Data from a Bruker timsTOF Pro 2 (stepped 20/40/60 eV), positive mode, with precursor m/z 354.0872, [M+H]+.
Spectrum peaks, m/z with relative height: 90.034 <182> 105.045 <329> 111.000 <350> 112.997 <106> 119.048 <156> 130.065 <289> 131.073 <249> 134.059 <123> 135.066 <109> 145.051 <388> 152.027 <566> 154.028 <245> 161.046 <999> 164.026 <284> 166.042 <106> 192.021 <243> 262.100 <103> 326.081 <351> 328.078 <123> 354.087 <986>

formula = C16H12ClN7O
smiles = c1(NC(=O)c2nnn(-c3ccccc3Cl)c2C)ccc2[nH]nnc2c1
